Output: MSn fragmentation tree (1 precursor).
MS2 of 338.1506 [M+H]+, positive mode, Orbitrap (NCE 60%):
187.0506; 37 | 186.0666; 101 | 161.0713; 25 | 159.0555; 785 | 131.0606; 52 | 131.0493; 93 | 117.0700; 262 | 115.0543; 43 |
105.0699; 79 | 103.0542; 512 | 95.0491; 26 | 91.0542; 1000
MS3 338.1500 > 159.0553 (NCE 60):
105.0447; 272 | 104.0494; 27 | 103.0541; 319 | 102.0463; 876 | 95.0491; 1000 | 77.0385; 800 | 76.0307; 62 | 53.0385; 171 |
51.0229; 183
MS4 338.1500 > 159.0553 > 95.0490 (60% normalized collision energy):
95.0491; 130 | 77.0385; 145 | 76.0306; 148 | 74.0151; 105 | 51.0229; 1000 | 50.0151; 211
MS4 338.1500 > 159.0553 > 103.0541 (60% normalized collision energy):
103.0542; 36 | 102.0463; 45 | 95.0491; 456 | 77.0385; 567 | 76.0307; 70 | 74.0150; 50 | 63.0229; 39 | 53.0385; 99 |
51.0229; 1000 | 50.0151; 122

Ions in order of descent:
C19H20N3O3+ -(C10H13NO2)-> C9H7N2O+ -(CN2O)-> C8H7+
formula: C19H19N3O3
smiles: O=C(Cc1n[nH]c(=O)c2ccccc12)NC(CO)Cc1ccccc1
